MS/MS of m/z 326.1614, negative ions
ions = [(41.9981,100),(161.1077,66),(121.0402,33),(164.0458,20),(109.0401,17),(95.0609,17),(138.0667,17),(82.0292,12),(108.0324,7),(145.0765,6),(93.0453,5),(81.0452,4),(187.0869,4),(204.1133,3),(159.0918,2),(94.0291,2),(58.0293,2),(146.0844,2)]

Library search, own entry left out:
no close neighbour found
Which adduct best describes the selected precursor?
[M-H]-
Formulas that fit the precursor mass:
C16H25NO6 (+1.5 ppm), C17H21N5O2 (-2.6 ppm), C11H26ClN5O4 (+4.1 ppm); 15 CHNOPSFCl formulas within 5 ppm
Proposed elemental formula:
C17H21N5O2
Exercise: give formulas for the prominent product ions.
164.0458 C7H6N3O2-; 161.1077 C10H13N2-; 121.0402 C6H5N2O-; 109.0401 C5H5N2O-; 41.9981 CNO-
Assigned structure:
Cn1nccc1C12CCC(C1)C2C(=O)NCCc1cnc(=O)[nH]c1
Instrument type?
Orbitrap ID-X
CE:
NCE 45%
